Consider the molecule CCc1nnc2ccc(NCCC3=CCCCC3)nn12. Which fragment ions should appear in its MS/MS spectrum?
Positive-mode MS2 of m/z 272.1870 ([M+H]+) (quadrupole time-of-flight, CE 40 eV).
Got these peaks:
176.0942 <1.00> (C8H10N5+)
149.0831 <0.64> (C7H9N4+)
164.0944 <0.13> (C7H10N5+)
272.1880 <0.12> (C15H22N5+)
244.1566 <0.07> (C13H18N5+)
95.0489 <0.05>
147.0674 <0.04> (C7H7N4+)
148.0758 <0.03> (C7H8N4+)
